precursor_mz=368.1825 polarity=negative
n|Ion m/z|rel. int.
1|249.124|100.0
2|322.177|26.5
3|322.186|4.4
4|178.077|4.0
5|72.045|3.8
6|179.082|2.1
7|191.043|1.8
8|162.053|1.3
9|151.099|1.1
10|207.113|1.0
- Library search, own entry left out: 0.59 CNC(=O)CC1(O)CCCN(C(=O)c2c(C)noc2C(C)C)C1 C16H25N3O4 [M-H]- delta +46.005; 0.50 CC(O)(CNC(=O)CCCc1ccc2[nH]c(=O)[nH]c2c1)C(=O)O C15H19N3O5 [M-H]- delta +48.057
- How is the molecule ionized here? [M+HCOO]-
- Formula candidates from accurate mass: C16H25N3O4 (-0.6 ppm), C9H25N9O2S (-2.8 ppm), C14H30NO5P (-5.8 ppm); 23 CHNOPSFCl formulas within 10 ppm
- Which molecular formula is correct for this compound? C16H25N3O4
- Determine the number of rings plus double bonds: 6
- Give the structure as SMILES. CNC(=O)CC1(O)CCCN(C(=O)c2nc(C(C)C)oc2C)C1
- Which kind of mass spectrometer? Bruker timsTOF Pro 2
- CE: 20/40/60 eV combined
- Collision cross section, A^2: 195.8
